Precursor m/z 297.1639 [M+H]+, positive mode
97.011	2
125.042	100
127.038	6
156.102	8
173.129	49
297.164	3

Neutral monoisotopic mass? 296.1558. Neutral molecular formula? C15H24N2O2S. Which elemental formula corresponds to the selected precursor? C15H25N2O2S+. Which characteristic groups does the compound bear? amide, secondary amine, thiophene. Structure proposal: Cc1ccc(C(C)NCC2CCC(C(=O)N(C)C)O2)s1. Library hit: N,N-dimethyl-5-({[1-(5-methylthiophen-2-yl)ethyl]amino}methyl)oxolane-2-carboxamide. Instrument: Bruker timsTOF Pro 2. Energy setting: 20 eV. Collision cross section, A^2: 168.8.
